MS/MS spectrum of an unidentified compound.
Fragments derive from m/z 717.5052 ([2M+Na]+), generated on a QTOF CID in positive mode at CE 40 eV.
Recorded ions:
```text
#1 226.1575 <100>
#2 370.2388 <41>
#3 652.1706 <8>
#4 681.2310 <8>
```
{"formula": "C20H33N3O2", "smiles": "CC1CN(Cc2ccccc2CNC(=O)C(N)C(C)(C)C)CC(C)O1", "name": "2-amino-N-({2-[(2,6-dimethylmorpholin-4-yl)methyl]phenyl}methyl)-3,3-dimethylbutanamide"}
